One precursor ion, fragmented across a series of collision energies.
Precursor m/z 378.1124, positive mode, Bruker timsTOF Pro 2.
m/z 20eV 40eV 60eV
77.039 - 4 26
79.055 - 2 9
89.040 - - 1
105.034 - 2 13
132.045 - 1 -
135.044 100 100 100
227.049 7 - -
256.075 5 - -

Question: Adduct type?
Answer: [M+H]+
Question: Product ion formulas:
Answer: 135.044 C8H7O2+; 105.034 C7H5O+; 77.039 C6H5+
Question: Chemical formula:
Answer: C17H19N3O5S
Question: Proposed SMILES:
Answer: CNS(=O)(=O)c1cccc(CNC(=O)NCc2ccc3c(c2)OCO3)c1
